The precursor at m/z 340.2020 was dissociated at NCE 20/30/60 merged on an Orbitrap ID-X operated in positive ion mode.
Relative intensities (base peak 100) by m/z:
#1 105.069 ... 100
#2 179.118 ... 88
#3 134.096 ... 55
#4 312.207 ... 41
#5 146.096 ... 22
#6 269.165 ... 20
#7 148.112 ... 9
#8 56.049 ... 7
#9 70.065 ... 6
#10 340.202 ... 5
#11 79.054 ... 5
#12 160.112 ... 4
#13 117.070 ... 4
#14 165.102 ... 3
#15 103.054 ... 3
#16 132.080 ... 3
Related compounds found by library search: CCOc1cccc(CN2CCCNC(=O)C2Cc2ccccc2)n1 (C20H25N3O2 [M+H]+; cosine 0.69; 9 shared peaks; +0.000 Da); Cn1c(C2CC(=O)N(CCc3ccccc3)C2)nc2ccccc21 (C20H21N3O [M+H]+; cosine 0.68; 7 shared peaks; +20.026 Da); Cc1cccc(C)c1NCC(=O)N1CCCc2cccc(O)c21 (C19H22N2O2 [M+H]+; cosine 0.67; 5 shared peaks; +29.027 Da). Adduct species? [M+H]+. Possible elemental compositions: C20H25N3O2 (+0.1 ppm), C10H23F2N9O2 (+1.3 ppm), C13H25N9S (-1.9 ppm), C15H28F3N3S (-2.6 ppm); 14 CHNOPSFCl formulas within 5 ppm. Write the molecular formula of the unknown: C20H25N3O2. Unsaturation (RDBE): 10. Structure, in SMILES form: O=C1NCCCN(Cc2noc3c2CCCC3)C1Cc1ccccc1.
